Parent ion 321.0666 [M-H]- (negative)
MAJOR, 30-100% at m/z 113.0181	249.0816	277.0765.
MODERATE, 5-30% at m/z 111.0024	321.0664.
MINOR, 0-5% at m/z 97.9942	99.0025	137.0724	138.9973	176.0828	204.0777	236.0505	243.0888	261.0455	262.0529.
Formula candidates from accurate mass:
C11H8F2N8O2 (+0.2 ppm), C13H14N4O4S (+0.9 ppm), C8H9F3N8O3 (-3.4 ppm), C10H21ClF2N2OS2 (-4.1 ppm), C15H21Cl2FS (+4.3 ppm); 84 CHNOPSFCl formulas within 10 ppm
Best-fit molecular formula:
C13H14N4O4S
Annotate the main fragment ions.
277.0765 C12H13N4O2S-, 249.0816 C11H13N4OS-, 113.0181 C4H5N2S-
Neutral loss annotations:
CO2 (carbon dioxide) to 277.0765
Common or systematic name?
2-{[(2,5,6-trimethyl-3-oxo-2,3-dihydropyridazin-4-yl)formamido]methyl}-1,3-thiazole-4-carboxylic acid
Identify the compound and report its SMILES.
Cc1nn(C)c(=O)c(C(=O)NCc2nc(C(=O)O)cs2)c1C
Which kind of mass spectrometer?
Bruker timsTOF Pro 2
Which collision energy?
20 eV
Collision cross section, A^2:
172.9
